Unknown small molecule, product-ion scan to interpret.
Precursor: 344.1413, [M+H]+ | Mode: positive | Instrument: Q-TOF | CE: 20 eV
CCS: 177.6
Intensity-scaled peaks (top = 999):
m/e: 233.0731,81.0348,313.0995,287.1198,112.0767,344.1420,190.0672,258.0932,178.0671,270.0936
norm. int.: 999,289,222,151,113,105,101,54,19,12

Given [M+H]+, one obtains M = 344.1413 - 1.0073 = 343.1340 Da.
My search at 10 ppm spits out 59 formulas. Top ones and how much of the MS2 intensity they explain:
C9H20F2N7O3P +2.0 ppm, 100%
C18H18FN3O3 +2.3 ppm, 100%
C11H26N3O5PS +2.8 ppm, 100%
Result: C18H18FN3O3 (+2.3 ppm, RDBE 11). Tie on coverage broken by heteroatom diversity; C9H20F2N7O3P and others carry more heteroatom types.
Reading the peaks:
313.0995 C17H14FN2O3+, loss of methylamine (CH5N)
233.0731 C12H10FN2O2+, loss of C6H9NO
190.0672 C11H9FNO+, loss of C7H10N2O2
112.0767 C6H10NO+, loss of C12H9FN2O2
Substructure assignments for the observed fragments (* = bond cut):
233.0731 *C(=O)NCCc1coc(-c2ccc(F)cc2)n1
190.0672 *CCc1coc(-c2ccc(F)cc2)n1
112.0767 *N(C)Cc1ccco1
Taken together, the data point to c1(-c2nc(CCNC(=O)N(C)Cc3ccco3)co2)ccc(F)cc1 (C18H18FN3O3).
